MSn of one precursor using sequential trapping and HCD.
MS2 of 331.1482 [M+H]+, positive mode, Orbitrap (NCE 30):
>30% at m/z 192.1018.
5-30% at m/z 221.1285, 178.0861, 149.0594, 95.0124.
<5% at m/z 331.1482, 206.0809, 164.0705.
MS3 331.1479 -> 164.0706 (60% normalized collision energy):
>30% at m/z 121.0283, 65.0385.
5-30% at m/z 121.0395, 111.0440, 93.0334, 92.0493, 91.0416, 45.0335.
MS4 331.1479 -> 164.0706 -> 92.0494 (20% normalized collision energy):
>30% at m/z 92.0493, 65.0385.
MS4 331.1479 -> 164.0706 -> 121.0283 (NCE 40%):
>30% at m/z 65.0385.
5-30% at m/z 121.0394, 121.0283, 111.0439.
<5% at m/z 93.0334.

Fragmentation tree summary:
C18H23N2O2S+ -(C9H13NS)-> C9H10NO2+ -(C3H4O2)-> C6H6N+
C18H23N2O2S+ -(C9H13NS)-> C9H10NO2+ -(C2H5N)-> C7H5O2+
{"formula": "C18H22N2O2S", "smiles": "CCOc1ccccc1C(=O)NCCN1CCc2sccc2C1"}
